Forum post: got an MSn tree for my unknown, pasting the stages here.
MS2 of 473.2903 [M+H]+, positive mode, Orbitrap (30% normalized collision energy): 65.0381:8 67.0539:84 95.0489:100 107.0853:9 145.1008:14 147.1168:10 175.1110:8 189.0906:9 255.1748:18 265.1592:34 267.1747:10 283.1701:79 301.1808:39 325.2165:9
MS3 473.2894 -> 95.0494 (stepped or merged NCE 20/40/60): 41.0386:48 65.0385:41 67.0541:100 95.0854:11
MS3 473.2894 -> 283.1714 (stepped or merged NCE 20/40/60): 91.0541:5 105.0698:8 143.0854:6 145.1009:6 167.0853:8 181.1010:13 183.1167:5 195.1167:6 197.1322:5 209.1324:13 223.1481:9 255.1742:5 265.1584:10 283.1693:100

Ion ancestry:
C28H41O6+ -(C22H34O5)-> C6H7O+
C28H41O6+ -(C9H18O4)-> C19H23O2+
1. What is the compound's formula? C28H40O6
2. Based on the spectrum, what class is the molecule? Lipids and lipid-like molecules > Steroids and steroid derivatives
3. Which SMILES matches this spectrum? CC1=C(CO)C(=O)OC(C(C)C2CCC3C4CC5OC56C(O)CCC(=O)C6(C)C4CCC23C)C1
4. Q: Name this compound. Dihydrowithaferin A
5. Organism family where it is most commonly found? Solanaceae
